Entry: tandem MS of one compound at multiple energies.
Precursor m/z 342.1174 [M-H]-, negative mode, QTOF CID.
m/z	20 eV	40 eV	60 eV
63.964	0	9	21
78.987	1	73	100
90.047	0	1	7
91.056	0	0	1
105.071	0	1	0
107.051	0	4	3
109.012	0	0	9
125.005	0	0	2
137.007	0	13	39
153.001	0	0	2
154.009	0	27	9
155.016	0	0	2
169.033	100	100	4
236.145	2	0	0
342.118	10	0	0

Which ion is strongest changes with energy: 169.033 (C8H9O2S-) at the low end, 78.987 (CH3O2S-) at the high end.
1. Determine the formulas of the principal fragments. 169.033 C8H9O2S-; 154.009 C7H6O2S-; 137.007 C7H5OS-; 78.987 CH3O2S-; 63.964 O2S-
2. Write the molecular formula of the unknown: C19H21NO3S
3. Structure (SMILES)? Cc1ccccc1S(=O)(=O)CC(=O)NC(c1ccccc1)C1CC1
